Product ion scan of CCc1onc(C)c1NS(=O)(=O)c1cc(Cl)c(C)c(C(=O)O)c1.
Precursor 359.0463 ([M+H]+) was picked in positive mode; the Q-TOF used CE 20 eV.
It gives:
216.972	100
126.080	42	C6H10N2O+
359.051	25	C14H16ClN2O5S+
341.038	15	C14H14ClN2O4S+
100.077	7
97.076	5	C5H9N2+
69.046	5	C3H5N2+
80.049	4	C5H6N+
342.026	4	C14H13ClNO5S+
343.030	4
98.085	3	C5H10N2+
198.966	3
197.015	2
83.061	2	C4H7N2+
169.005	2
238.049	2
217.984	2
